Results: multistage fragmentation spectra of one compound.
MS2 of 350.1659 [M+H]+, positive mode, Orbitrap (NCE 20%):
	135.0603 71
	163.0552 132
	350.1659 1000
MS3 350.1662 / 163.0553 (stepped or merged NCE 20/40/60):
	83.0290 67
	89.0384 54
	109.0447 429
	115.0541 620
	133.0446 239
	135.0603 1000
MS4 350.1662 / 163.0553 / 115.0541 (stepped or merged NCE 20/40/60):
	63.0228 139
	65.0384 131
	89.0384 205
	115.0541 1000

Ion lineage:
C21H21FN3O+, minus C11H13N3 gives C10H8FO+, minus CHFO gives C9H7+
1. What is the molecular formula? C21H20FN3O
2. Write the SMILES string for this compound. Cc1nc2ccccc2n1C1CN(C(=O)C2(c3ccc(F)cc3)CC2)C1
